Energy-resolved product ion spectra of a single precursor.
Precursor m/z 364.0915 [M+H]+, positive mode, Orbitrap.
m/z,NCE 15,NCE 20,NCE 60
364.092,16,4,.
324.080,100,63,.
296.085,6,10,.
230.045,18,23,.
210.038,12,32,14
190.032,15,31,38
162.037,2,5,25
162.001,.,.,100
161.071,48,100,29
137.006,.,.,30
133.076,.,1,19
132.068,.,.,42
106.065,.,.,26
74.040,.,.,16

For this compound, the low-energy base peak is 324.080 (C17H14N3O2S+) and the high-energy base peak is 162.001 (C8H4NOS+).
1. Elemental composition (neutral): C17H15F2N3O2S
2. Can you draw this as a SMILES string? c1cccc(C(=O)NCCn2cc(-c3ccoc3)cn2)c1SC(F)F
